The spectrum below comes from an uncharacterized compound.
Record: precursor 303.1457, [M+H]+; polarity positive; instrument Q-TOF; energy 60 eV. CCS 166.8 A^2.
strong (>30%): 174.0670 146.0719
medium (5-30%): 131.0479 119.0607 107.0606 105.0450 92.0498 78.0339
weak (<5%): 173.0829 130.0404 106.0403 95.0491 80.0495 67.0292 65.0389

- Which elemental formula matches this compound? C15H18N4O3
- Report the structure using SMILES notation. Cc1cc(C)n2ncc(C(=O)NC3CCCC3C(=O)O)c2n1
